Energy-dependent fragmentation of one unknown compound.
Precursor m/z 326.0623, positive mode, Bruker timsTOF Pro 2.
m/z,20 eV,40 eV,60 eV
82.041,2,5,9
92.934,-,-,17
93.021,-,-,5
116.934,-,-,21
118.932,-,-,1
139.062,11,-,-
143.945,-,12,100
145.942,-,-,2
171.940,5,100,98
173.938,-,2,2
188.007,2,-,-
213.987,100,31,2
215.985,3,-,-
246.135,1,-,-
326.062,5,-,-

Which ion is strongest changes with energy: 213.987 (C8H9BrNO+) at the low end, 143.945 (C4H3BrN+) at the high end.
Adduct: [M+H]+
Fragments: 213.987 C8H9BrNO+, 171.940 C5H3BrNO+, 143.945 C4H3BrN+, 139.062 C5H7N4O+
Formula: C12H16BrN5O
Smiles: CC(C)n1cc(Br)cc1C(=O)N(C)Cc1nnc[nH]1
